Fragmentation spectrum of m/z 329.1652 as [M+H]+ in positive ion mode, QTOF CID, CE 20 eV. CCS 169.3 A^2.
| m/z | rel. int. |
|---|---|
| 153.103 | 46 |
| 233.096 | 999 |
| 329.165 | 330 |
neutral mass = 328.1569
formula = C14H24N4O3S
smiles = Cc1cc(C)n(CC2CCCCN2C(=O)CNS(C)(=O)=O)n1
